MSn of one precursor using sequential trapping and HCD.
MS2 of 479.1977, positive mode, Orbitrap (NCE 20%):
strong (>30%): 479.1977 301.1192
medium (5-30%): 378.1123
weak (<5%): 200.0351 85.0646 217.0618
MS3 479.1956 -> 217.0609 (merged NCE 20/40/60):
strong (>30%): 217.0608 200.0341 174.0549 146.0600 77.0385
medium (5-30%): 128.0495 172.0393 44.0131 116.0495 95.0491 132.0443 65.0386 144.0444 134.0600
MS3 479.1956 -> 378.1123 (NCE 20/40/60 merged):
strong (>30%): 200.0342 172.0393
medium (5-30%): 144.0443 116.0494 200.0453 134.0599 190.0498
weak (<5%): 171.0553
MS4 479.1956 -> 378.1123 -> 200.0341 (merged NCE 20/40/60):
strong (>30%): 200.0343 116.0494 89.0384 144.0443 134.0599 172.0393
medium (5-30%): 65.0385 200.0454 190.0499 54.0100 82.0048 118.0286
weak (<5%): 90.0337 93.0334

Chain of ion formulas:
C30H27N2O4+ -(C19H18O)-> C11H9N2O3+
C30H27N2O4+ -(C5H11NO)-> C25H16NO3+ -(C14H10)-> C11H6NO3+
1. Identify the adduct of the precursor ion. [M+H]+
2. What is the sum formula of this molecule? C30H26N2O4
3. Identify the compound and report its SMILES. O=C(NCC1CCCO1)c1cccc(N2C(=O)C3C4c5ccccc5C(c5ccccc54)C3C2=O)c1
